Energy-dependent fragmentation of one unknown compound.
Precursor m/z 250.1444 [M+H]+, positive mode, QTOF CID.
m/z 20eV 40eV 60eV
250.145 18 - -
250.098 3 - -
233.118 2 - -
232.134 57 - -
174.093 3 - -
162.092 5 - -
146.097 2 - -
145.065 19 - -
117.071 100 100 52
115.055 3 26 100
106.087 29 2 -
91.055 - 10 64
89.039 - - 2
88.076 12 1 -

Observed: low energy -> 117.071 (C9H9+) base peak; high energy -> 115.055 (C9H7+) base peak.
1. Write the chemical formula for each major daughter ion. 232.134 C14H18NO2+, 145.065 C10H9O+, 117.071 C9H9+, 115.055 C9H7+, 106.087 C4H12NO2+, 91.055 C7H7+, 88.076 C4H10NO+
2. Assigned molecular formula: C14H19NO3
3. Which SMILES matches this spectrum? CC(O)C(O)CNC(=O)C1Cc2ccccc2C1
